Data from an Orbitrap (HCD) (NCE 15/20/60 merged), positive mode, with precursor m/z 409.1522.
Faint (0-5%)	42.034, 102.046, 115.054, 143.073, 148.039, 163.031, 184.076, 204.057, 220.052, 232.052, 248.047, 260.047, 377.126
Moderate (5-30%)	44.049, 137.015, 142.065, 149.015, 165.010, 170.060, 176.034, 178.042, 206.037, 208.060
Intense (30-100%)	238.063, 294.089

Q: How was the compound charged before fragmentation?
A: [M+H]+
Q: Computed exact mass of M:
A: 408.1452
Q: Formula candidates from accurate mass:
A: C20H25ClN2O5 (-0.7 ppm), C16H21ClF4N6 (-0.8 ppm), C18H24N4O5S (-4.5 ppm), C21H28O4S2 (+5.0 ppm); 85 CHNOPSFCl formulas within 5 ppm
Q: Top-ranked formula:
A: C20H25ClN2O5
Q: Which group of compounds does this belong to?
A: Pyridines and derivatives / Hydropyridines
Q: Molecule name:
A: Levamlodipine
Q: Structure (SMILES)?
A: CCOC(=O)C1=C(COCCN)NC(C)=C(C(=O)OC)C1c1ccccc1Cl
